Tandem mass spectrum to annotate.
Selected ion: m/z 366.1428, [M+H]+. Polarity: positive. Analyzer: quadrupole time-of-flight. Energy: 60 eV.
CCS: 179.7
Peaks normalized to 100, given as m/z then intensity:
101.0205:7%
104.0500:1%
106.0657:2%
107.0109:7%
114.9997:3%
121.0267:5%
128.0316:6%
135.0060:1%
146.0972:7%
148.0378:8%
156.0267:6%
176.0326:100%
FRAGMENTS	176.0326 C7H5F3NO+; 148.0378 C6H5F3N+
FORMULA	C18H18F3N3O2
SMILES	Cn1cc(C(=O)NC2CCCN(c3ccccc3)C2=O)c(C(F)(F)F)c1
